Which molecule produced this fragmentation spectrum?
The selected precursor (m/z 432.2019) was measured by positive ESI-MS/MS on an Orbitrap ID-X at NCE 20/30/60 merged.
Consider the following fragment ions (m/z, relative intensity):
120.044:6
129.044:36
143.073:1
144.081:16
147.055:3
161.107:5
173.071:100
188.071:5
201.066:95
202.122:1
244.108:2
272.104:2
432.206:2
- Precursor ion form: [M+H]+
- Molecular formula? C24H25N5O3
- Annotation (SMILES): CC(NC(=O)C(C)n1cnc2ccccc2c1=O)C(=O)NCCc1c[nH]c2ccccc12
